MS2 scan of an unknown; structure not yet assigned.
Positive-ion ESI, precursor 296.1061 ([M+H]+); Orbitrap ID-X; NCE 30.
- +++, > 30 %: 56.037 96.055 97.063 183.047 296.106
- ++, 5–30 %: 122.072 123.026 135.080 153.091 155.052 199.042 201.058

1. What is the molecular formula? C13H17N3O3S
2. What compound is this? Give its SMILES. O=S(=O)(Nc1cn[nH]c1C)c1cc(C)c(OC)cc1C
